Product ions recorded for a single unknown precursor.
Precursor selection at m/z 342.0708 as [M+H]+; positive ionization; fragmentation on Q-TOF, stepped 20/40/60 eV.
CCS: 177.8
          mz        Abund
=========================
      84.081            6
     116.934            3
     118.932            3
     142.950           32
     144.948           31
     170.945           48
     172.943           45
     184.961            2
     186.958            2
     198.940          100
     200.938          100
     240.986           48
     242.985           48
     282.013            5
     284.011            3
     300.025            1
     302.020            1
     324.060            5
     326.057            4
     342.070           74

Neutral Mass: 341.0627
Formula: C15H20BrNO3
Rdbe: 6
Smiles: CC(C)Oc1cc(Br)cc(C(=O)N2CCC(O)CC2)c1
